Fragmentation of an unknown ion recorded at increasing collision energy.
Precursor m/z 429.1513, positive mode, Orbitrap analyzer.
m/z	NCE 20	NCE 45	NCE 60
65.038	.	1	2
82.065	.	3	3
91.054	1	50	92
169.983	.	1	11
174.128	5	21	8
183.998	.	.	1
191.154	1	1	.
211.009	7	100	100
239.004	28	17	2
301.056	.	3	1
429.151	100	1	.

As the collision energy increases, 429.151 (C22H26ClN4OS+) gives way to 211.009 (C9H8ClN2S+) as the dominant ion.
In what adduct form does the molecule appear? [M+H]+. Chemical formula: C22H25ClN4OS. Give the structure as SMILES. CN(CC(=O)NC1CCN(Cc2ccccc2)CC1)c1nc2c(Cl)cccc2s1.
